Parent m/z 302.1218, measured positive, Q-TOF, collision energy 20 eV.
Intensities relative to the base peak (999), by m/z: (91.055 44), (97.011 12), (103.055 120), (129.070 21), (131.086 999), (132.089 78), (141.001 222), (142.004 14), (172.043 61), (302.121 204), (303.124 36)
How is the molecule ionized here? [M+H]+. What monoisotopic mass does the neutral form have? 301.1136. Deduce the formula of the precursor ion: C17H20NO2S+. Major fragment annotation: 172.043 C7H10NO2S+, 141.001 C6H5O2S+, 131.086 C10H11+, 103.055 C8H7+, 91.055 C7H7+. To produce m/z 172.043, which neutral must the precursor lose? C10H10. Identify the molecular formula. C17H19NO2S. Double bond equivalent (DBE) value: 9. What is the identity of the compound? 5-({methyl[(1-phenylcyclopropyl)methyl]amino}methyl)thiophene-2-carboxylic acid. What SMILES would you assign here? CN(Cc1ccc(C(=O)O)s1)CC1(c2ccccc2)CC1.
